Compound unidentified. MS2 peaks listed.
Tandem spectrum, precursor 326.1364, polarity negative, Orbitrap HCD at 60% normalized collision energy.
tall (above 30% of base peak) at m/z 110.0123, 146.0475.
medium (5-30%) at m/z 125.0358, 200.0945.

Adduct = [M-H]-
Formula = C15H17N7O2
Smiles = COc1cnc(OC2CCN(c3ncnc4nc[nH]c34)CC2)nc1
Name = 6-{4-[(5-methoxypyrimidin-2-yl)oxy]piperidin-1-yl}-9H-purine
